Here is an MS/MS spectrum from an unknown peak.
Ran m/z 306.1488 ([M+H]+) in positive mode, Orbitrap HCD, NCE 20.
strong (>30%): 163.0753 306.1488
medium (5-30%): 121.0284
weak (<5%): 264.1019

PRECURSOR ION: C20H20NO2+
NEUTRAL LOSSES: C3H6 (propene) to 264.1019
FORMULA: C20H19NO2
RDBE: 12
SMILES: CC(C)Oc1ccc(C(=O)Nc2ccc3ccccc3c2)cc1
